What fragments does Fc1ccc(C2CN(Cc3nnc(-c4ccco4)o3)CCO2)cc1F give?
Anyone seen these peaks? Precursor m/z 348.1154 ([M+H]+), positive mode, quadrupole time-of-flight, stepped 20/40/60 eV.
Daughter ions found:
[127.036,16] <C7H5F2+>
[141.052,9] <C8H7F2+>
[153.045,6]
[154.047,6] <C8H6F2N+>
[166.047,3] <C9H6F2N+>
[182.078,23] <C10H10F2N+>
[212.089,100] <C11H12F2NO+>
[348.116,4] <C17H16F2N3O3+>
